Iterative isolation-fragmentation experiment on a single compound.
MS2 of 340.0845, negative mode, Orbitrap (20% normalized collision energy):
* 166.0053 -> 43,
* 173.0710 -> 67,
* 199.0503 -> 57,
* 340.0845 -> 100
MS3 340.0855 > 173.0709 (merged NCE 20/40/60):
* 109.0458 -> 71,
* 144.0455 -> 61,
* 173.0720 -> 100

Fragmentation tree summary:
C18H15ClN3O2- -(C8H6ClNO)-> C10H9N2O-
Adduct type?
[M-H]-
Based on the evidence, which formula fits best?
C18H16ClN3O2
Output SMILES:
c1(CNC(=O)NCc2ccc(-c3ccoc3)nc2)ccc(Cl)cc1
